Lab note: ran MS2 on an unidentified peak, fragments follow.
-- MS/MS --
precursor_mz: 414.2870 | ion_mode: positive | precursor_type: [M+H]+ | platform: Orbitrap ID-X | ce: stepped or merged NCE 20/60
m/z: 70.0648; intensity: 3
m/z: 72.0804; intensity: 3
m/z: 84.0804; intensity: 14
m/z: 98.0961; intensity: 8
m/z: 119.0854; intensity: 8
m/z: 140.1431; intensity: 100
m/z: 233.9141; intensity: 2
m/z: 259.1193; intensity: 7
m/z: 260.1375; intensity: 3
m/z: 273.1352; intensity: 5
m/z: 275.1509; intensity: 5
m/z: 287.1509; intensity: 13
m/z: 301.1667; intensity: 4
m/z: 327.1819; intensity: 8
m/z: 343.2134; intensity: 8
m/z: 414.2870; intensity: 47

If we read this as [M+H]+, the neutral should be 414.2870 - 1.0073 = 413.2797 Da.
Searched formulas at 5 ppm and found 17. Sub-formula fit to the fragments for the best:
C15H37ClFN9O +0.9 ppm, 26%
C23H35N5O2 +1.6 ppm, 30%
C23H43NOS2 +2.7 ppm, 30%
C20H39ClF3N3 +3.1 ppm, 26%
Coverage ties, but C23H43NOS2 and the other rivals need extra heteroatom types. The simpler C23H35N5O2 is right (+1.6 ppm; RDBE 9).
Going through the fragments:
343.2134 C19H27N4O2+, loss of pyrrolidine (C4H9N)
327.1819 C18H23N4O2+, loss of C5H13N
287.1509 C15H19N4O2+, loss of C8H17N
259.1193 C13H15N4O2+, loss of C10H21N
140.1431 C9H18N+, loss of C14H18N4O2
98.0961 C6H12N+, loss of C17H24N4O2
84.0804 C5H10N+, loss of C18H26N4O2
Substructure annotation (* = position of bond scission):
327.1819 *CCCCNc1nc(N2CCCC2)nc2cc(OC)c(OC)cc12
287.1509 *CNc1nc(N2CCCC2)nc2cc(OC)c(OC)cc12
140.1431 *CCCCCN1CCCC1
98.0961 *CCN1CCCC1
Structure: COc1cc2nc(N3CCCC3)nc(NCCCCCN3CCCC3)c2cc1OC (C23H35N5O2).
